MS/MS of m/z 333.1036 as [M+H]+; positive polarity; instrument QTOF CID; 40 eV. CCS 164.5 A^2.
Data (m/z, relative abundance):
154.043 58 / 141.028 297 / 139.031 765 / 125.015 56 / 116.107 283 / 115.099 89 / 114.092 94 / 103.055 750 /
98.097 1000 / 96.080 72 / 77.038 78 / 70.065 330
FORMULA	C14H21ClN2O3S
SMILES	CC1CN(S(=O)(=O)NCCc2cccc(Cl)c2)CC(C)O1
